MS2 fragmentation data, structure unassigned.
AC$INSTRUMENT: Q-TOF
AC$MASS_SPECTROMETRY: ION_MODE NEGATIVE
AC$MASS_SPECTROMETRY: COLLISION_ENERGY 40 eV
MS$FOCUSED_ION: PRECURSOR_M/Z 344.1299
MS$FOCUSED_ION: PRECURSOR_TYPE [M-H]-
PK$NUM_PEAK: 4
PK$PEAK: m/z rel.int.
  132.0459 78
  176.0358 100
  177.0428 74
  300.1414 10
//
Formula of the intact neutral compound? C22H19NO3. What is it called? {[1,1'-biphenyl]-4-yl}methyl 2-oxo-1H,2H,5H,6H,7H-cyclopenta[b]pyridine-3-carboxylate. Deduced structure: O=C(OCc1ccc(-c2ccccc2)cc1)c1cc2c([nH]c1=O)CCC2.
